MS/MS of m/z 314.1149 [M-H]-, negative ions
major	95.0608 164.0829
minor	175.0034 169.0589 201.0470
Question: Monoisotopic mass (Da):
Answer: 315.1219
Question: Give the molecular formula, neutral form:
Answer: C16H17N3O4
Question: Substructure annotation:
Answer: carboxylic acid; amide; benzene ring; pyrazole
Question: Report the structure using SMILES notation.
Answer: CCn1cc(C(=O)N2CCOc3ccccc3C2C(=O)O)cn1
Question: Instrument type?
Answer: Bruker timsTOF Pro 2
Question: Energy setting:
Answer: 40 eV
Question: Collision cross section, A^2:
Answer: 249.1
